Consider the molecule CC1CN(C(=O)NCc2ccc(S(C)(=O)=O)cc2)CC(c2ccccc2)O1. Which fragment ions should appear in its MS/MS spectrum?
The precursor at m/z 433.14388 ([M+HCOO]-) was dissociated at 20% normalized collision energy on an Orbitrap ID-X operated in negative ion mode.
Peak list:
|mz|Rel. Int.|
|:---|:---|
|44.99777|0.94|
|176.10755|0.35|
|210.02235|0.57|
|267.08058|0.06|
|387.13818|1.00|
